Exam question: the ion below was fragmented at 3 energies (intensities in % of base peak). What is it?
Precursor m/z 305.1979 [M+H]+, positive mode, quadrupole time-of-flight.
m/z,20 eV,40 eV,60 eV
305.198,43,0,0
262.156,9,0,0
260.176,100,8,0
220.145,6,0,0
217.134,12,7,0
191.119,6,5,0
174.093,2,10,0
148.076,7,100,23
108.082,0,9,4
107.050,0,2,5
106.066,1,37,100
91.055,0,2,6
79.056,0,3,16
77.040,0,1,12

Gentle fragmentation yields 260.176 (C15H22N3O+) as the main ion, while stronger fragmentation makes 106.066 (C7H8N+) the main ion.
Fragments: 260.176 C15H22N3O+, 217.134 C13H17N2O+, 148.076 C9H10NO+, 106.066 C7H8N+, 79.056 C6H7+, 77.040 C6H5+
Formula: C16H24N4O2
Smiles: CC(N)CC(=O)Nc1cccc(CN2CCCC2C(N)=O)c1
Name: 1-{[3-(3-aminobutanamido)phenyl]methyl}pyrrolidine-2-carboxamide
